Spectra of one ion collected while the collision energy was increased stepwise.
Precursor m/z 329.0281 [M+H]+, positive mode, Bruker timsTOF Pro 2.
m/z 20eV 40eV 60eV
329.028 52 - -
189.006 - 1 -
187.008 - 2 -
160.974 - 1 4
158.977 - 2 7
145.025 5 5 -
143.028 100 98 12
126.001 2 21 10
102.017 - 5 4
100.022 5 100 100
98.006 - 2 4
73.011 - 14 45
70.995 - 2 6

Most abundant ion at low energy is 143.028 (C5H7N2OS+); at high energy it is 100.022 (C4H6NS+).
- Elemental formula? C14H14Cl2N2OS
- Structure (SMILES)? Cc1ncsc1C(=O)NC(C)(C)c1ccc(Cl)c(Cl)c1
